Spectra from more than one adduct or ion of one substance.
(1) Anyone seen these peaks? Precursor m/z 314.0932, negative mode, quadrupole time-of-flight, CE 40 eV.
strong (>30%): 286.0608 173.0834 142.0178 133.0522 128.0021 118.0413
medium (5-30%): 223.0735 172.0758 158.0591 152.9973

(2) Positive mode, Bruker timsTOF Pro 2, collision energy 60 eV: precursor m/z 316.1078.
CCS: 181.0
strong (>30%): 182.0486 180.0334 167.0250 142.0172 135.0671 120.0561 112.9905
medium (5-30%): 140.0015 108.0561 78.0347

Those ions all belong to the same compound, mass 315.1005 from 314.0932 as [M-H]-; 315.1005 from 316.1078 as [M+H]+.
{"formula": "C14H14ClN7", "fragments": "from the [M-H]- precursor, 173.0834 C9H9N4-, 142.0178 C5H5ClN3-, 133.0522 C6H5N4-, 128.0021 C4H3ClN3-, 118.0413 C6H4N3-", "smiles": "c1cc2nccn2nc1NC1CCN(c2ncc(Cl)cn2)C1"}
